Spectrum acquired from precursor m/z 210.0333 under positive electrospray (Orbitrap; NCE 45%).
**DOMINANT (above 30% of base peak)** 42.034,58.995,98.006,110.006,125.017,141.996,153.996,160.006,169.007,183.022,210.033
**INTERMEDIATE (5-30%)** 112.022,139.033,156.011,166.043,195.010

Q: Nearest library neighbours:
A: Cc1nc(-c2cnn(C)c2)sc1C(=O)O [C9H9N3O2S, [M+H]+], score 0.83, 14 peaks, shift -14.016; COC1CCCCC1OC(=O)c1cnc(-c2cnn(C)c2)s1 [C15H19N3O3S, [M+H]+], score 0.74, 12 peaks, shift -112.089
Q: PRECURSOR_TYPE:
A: [M+H]+
Q: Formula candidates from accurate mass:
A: C6HF2N7 (-0.6 ppm), C8H7N3O2S (+0.6 ppm), C8H4F5N (-1.8 ppm), C7H9ClFNO3 (+2.5 ppm), C5H8FN3O3S (-4.9 ppm); 6 CHNOPSFCl formulas within 5 ppm
Q: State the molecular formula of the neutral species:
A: C8H7N3O2S
Q: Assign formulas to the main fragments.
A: 195.010 C7H5N3O2S+; 166.043 C7H8N3S+
Q: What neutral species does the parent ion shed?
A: CH3 (a methyl radical) to 195.010; CO2 (carbon dioxide) to 166.043
Q: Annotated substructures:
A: carboxylic acid; pyrazole; thiazole
Q: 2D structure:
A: n1cc(-c2ncc(C(=O)O)s2)cn1C
